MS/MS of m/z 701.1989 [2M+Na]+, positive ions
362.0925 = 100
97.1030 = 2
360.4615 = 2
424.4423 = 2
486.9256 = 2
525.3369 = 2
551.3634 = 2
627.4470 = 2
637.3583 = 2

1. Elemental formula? C18H17N3O2S
2. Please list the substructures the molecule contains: amide, tertiary amine, benzene ring, furan, thiazole
3. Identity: 2-{[2-(furan-3-yl)-1,3-thiazol-4-yl]methyl}-1,2,3,4-tetrahydroisoquinoline-1-carboxamide
4. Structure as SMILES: o1ccc(-c2nc(CN3CCc4ccccc4C3C(N)=O)cs2)c1
5. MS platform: Bruker timsTOF Pro 2
6. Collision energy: 20 eV
7. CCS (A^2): 242.6
